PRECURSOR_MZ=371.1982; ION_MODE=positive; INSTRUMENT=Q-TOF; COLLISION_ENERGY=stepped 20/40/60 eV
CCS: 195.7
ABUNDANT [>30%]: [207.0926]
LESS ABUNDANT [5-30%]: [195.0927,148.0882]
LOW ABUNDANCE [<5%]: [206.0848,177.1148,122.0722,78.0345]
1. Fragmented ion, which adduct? [M+H]+
2. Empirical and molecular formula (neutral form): C22H22N6
3. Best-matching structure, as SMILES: N1(c2ncccn2)CCN(Cc2c(-c3ccccc3)nc3ccccn23)CC1
